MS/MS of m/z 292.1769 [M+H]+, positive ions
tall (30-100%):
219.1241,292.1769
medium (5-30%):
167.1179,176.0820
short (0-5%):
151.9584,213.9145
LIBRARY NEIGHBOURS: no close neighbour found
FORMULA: C14H21N5O2
FRAGMENTS: 219.1241 C11H15N4O+, 176.0820 C9H10N3O+, 167.1179 C9H15N2O+
SMILES: CN(C)C(=O)CN1CCC(NC(=O)c2ccnnc2)CC1
INSTRUMENT: Orbitrap ID-X
COLLISION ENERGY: NCE 20%
